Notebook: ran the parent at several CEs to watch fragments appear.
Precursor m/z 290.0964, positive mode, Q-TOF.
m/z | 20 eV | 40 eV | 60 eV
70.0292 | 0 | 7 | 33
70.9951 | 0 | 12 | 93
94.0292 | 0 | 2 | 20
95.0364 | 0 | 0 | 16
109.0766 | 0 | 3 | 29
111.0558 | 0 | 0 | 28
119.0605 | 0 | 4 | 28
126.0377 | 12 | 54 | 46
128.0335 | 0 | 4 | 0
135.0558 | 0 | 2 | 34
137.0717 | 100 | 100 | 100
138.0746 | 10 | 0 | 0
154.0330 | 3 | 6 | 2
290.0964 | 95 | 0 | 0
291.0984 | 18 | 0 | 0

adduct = [M+H]+
fragments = 137.0717 C7H9N2O+; 135.0558 C7H7N2O+; 126.0377 C6H8NS+; 119.0605 C7H7N2+; 109.0766 C6H9N2+; 95.0364 C5H5NO+; 94.0292 C5H4NO+; 70.0292 C3H4NO+
formula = C14H15N3O2S
smiles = CCc1nc(CC(=O)N2CCOc3ccncc32)cs1
